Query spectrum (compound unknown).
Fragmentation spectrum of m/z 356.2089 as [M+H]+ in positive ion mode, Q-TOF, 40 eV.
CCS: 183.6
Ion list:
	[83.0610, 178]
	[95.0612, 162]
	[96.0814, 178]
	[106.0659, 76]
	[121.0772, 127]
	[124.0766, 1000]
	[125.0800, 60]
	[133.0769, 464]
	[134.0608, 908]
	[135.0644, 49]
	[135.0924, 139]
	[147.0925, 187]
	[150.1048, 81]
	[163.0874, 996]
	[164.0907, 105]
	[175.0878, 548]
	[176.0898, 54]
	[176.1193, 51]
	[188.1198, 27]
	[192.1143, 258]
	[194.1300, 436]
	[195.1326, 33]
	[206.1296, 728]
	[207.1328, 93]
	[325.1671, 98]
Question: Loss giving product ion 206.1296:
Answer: C8H10N2O
Question: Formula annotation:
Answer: C19H25N5O2
Question: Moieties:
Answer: amide, lactam, pyridine, imidazole
Question: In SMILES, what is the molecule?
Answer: c1(CC(=O)NCC2CCC(=O)N(C)C2c2nccn2C)ccc(C)nc1
